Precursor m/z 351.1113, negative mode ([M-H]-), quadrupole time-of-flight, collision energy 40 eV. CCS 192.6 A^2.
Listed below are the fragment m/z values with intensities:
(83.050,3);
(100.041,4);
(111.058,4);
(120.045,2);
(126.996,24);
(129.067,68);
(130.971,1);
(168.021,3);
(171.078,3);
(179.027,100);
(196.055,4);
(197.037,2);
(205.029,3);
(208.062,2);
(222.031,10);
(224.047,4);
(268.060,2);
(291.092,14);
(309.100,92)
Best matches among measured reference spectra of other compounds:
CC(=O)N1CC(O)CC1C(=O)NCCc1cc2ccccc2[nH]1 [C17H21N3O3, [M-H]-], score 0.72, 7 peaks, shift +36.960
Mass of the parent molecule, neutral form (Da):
352.1190
Assigned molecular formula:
C17H21ClN2O4
Elemental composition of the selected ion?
C17H20ClN2O4-
Assigned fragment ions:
309.100 C15H18ClN2O3-, 291.092 C15H16ClN2O2-, 222.031 C11H9ClNO2-, 196.055 C10H11ClNO-, 179.027 C10H8ClO-, 129.067 C5H9N2O2-, 126.996 C6H4ClO-, 111.058 C5H7N2O-
In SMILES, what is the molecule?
CC(=O)N1CC(O)CC1C(=O)NC1CCCOc2c(Cl)cccc21
